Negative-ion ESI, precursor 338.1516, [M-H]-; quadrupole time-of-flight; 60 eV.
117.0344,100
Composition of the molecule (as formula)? C19H21N3O3. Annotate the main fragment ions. 117.0344 C8H5O-. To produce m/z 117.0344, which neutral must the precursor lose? C11H15N3O2. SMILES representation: Cn1nccc1C1OCCCC1CNC(=O)c1coc2ccccc12.
